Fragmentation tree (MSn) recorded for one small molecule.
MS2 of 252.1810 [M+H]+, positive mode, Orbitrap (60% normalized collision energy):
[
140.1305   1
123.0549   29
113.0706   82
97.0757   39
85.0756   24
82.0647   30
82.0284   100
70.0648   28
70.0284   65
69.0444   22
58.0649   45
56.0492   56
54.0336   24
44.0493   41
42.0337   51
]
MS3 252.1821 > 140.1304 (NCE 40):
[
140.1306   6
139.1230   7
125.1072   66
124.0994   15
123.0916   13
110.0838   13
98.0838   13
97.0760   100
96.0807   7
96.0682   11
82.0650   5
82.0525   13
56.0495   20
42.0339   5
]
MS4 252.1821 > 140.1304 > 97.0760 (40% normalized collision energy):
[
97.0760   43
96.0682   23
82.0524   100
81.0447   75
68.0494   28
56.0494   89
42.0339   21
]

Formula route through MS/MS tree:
C12H22N5O+ -(C4H6N3O)-> C8H16N2+ -(C3H7)-> C5H9N2+
Q: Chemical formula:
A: C12H21N5O
Q: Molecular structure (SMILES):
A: CC(C)C1CN(C)CCN1C(=O)c1cnnn1C
